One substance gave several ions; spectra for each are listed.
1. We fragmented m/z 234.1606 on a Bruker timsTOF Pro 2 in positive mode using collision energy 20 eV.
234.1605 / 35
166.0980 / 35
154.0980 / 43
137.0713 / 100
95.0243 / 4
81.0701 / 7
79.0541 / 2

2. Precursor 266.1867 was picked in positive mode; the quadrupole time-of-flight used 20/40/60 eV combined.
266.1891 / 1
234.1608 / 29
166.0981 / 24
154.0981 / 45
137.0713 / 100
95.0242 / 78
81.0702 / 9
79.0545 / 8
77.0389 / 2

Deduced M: 265.1795 from 234.1606 as [M+H-CH3OH]+; 265.1794 from 266.1867 as [M+H]+.
What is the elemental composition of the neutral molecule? C14H23N3O2. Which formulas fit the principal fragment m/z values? from the [M+H-CH3OH]+ precursor, 166.0980 C8H12N3O+; 154.0980 C7H12N3O+; 137.0713 C7H9N2O+; 95.0243 C4H3N2O+; 81.0701 C6H9+. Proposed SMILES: COC1(CCNC(=O)c2ccn(C(C)C)n2)CCC1.
